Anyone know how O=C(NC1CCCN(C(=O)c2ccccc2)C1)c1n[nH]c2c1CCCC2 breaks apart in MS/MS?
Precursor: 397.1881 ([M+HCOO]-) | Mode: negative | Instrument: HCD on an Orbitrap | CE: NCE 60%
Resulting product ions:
41.998[345] = CNO-
44.998[305]
52.019[33] = C3H2N-
93.045[22] = C5H5N2-
119.061[257] = C7H7N2-
120.045[209] = C7H6NO-
121.077[999] = C7H9N2-
146.072[38] = C8H8N3-
164.082[67] = C8H10N3O-
230.129[39] = C13H16N3O-
351.182[25] = C20H23N4O2-
